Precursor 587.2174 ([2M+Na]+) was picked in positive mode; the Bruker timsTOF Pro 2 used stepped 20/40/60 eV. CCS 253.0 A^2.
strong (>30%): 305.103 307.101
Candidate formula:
C14H19ClN2O2
